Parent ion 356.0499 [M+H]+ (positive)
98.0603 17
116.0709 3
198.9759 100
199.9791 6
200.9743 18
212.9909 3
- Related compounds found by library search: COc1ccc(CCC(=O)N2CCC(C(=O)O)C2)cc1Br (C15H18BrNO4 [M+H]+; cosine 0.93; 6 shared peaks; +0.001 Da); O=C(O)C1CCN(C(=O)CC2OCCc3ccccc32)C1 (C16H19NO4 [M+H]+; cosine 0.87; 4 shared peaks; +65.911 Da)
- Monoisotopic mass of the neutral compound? 355.0419
- Molecular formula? C15H18BrNO4
- Count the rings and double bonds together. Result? 7
- SMILES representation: OC(=O)C1(CNC(=O)CCc2ccc(OC)c(Br)c2)CC1
- MS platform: Bruker timsTOF Pro 2
- CE: 40 eV
- CCS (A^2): 166.2
